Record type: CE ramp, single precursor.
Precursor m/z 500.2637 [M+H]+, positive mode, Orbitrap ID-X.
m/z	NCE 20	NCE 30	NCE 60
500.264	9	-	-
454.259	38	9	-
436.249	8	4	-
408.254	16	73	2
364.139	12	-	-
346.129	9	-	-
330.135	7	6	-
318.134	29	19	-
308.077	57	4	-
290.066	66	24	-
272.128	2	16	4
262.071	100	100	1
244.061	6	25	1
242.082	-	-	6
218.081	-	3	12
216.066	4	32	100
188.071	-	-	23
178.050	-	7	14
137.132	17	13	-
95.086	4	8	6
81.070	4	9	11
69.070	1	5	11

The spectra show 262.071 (C13H12NO5+) as the strongest signal at low energy, with 216.066 (C12H10NO3+) taking its place at high energy.
- Elemental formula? C28H37NO7
- Structure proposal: CC(C)=CCCC(C)=CCCC(C)=CCc1c(O)cc2c(c1O)CN(C(CCC(=O)O)C(=O)O)C2=O
